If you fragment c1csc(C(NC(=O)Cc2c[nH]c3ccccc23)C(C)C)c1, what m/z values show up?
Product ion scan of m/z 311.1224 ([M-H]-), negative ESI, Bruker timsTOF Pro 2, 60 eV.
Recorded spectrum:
(82.9964 | 55) <C4H3S->; (116.0512 | 100) <C8H6N->; (128.0517 | 18) <C9H6N->; (130.0666 | 13) <C9H8N->
